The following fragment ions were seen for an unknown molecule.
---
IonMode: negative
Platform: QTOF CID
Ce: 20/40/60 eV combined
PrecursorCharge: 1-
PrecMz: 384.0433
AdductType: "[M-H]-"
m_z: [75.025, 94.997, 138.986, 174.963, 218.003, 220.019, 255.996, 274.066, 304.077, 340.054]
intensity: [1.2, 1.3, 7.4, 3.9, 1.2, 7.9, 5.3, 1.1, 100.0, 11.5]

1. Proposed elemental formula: C15H16ClN3O5S
2. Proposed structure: O=C(O)c1ccc(S(=O)(=O)Nc2ccn(C3CCOCC3)n2)cc1Cl
3. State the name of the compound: 2-chloro-4-{[1-(oxan-4-yl)-1H-pyrazol-3-yl]sulfamoyl}benzoic acid
